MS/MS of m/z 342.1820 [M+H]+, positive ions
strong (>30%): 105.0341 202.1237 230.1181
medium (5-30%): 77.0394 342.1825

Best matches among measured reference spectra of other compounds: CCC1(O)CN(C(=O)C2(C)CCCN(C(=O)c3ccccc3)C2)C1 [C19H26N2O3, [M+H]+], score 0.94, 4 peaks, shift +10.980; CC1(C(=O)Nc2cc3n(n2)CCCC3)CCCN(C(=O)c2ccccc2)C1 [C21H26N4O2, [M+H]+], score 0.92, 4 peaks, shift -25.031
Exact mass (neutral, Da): 341.1739
Molecular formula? C19H23N3O3
Assign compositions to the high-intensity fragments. 230.1181 C14H16NO2+; 202.1237 C13H16NO+; 105.0341 C7H5O+; 77.0394 C6H5+
How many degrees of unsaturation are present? 10
Translate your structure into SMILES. CN(Cc1ccon1)C(=O)C1(C)CCCN(C(=O)c2ccccc2)C1
Instrument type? Bruker timsTOF Pro 2
Energy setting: stepped 20/40/60 eV
Collision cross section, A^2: 174.2
